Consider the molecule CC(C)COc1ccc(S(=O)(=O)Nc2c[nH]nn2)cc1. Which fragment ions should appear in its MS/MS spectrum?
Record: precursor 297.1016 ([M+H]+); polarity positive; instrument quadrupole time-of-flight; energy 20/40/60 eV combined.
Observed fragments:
141.001   100
297.102   95
197.064   21
94.042   17
156.996   10
241.040   10
93.034   9
113.007   7
213.059   6
84.044   4
109.029   4
85.012   4
146.998   2
Collision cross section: 177.5
